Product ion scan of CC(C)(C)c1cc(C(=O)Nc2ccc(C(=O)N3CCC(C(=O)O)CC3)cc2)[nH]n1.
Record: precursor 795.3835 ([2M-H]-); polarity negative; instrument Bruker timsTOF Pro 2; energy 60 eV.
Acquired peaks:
**abundant, 30-100%** 354.1822, 397.1878 [C21H25N4O4-]
**less abundant, 5-30%** 310.1929
**low abundance, 0-5%** 273.0878 [C14H13N2O4-]
Ion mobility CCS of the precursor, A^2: 286.7
